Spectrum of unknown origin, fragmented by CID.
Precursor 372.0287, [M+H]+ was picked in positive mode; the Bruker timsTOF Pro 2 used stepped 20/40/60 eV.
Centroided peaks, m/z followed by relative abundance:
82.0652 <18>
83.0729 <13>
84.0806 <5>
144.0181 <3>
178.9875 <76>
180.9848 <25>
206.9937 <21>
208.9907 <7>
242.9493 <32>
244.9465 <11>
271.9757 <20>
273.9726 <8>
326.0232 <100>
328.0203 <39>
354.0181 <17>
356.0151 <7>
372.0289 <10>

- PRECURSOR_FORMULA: C13H14ClF3NO4S+
- Which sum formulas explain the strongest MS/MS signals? 326.0232 C12H12ClF3NO2S+, 271.9757 C8H6ClF3NO2S+, 242.9493 C7H3ClF3O2S+, 178.9875 C7H3ClF3+, 82.0652 C5H8N+
- Looking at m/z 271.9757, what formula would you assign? C8H6ClF3NO2S+
- Molecular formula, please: C13H13ClF3NO4S
- Structure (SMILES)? O=C(O)C1CCN(S(=O)(=O)c2cc(C(F)(F)F)ccc2Cl)CC1
